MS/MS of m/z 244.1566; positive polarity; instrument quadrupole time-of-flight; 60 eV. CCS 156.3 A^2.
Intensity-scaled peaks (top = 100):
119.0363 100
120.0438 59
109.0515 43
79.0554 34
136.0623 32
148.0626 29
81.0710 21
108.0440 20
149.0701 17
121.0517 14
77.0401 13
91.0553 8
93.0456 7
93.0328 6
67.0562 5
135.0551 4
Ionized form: [M+H]+
Which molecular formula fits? C13H17N5
Output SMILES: c1nc(N2CCCC3CCCC32)c2cn[nH]c2n1
